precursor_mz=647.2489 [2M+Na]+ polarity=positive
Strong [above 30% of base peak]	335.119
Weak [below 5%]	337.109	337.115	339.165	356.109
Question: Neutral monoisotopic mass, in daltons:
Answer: 312.1296
Question: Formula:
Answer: C18H20N2OS
Question: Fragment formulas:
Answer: 335.119 C18H20N2NaOS+
Question: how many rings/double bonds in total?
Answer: 10
Question: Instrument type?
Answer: Bruker timsTOF Pro 2
Question: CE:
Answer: 40 eV
Question: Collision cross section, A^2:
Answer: 255.6
